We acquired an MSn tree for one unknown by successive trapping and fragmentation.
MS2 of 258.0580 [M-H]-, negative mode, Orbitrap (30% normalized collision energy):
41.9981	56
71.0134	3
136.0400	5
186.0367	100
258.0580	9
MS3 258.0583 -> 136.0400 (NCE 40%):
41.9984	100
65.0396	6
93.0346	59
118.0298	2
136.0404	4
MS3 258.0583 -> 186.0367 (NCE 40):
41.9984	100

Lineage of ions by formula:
C11H10F2NO4- -(C4H4F2O2)-> C7H6NO2-
C11H10F2NO4- -(C3H4O2)-> C8H6F2NO2-
State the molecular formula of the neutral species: C11H11F2NO4
Annotation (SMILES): O=C(O)CCNC(=O)c1cccc(OC(F)F)c1
What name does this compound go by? 3-{[3-(difluoromethoxy)phenyl]formamido}propanoic acid
